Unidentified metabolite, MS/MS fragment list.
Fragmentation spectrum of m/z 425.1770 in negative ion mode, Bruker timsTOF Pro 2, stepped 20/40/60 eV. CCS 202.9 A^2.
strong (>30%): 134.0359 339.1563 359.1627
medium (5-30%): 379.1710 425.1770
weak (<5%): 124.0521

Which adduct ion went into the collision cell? [M+HCOO]-. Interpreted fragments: 379.1710 C17H21F2N6O2-; 359.1627 C17H20FN6O2-; 339.1563 C17H19N6O2-; 134.0359 C6H4N3O-. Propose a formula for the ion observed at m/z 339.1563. C17H19N6O2-. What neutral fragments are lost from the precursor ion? CH2O2 (formic acid from the adduct) to 379.1710. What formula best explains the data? C17H22F2N6O2. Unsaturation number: 9. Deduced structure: Cn1cc(C(=O)NCC2CCN(C(=O)c3ccnn3CC(F)F)CC2)cn1.
